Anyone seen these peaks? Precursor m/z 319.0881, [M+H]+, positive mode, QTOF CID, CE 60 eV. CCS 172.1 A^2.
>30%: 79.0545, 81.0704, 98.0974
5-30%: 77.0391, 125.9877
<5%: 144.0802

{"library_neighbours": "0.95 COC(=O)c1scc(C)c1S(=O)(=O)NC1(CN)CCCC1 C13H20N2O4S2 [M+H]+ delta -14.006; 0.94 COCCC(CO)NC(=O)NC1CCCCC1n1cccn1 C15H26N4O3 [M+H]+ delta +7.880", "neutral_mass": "318.0805", "formula": "C13H19ClN2O3S", "precursor_ion": "C13H20ClN2O3S+", "rdbe": "5", "smiles": "COc1ccc(Cl)c(S(=O)(=O)NC2(CN)CCCC2)c1"}
